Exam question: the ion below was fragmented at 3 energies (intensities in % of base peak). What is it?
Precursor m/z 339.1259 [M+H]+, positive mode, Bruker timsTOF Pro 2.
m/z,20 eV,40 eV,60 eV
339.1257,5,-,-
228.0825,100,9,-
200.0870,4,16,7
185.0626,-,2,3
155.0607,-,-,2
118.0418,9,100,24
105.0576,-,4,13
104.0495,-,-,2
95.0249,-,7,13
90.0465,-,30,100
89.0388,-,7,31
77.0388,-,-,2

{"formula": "C18H15FN4O2", "smiles": "O=C(Nc1ccc(F)cc1)c1ccc(CNC(=O)c2cc[nH]n2)cc1", "name": "N-({4-[(4-fluorophenyl)carbamoyl]phenyl}methyl)-1H-pyrazole-3-carboxamide"}
